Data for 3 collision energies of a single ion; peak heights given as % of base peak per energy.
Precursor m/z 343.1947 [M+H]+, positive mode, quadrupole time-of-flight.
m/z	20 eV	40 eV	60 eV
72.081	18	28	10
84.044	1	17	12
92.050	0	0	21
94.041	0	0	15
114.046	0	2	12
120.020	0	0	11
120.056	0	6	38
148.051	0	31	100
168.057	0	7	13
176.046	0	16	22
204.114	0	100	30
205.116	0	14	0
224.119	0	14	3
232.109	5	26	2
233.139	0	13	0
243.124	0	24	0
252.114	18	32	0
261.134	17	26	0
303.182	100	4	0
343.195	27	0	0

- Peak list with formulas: 303.182 C16H23N4O2+, 261.134 C13H17N4O2+, 252.114 C12H15FN3O2+, 233.139 C12H17N4O+, 232.109 C12H14N3O2+, 224.119 C11H15FN3O+, 204.114 C11H14N3O+, 168.057 C7H7FN3O+
- What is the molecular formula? C16H24F2N4O2
- Can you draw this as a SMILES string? C(C)(C)N1CC(C(=O)Nc2cn(CC(C)C)nc2C(F)F)CC1=O
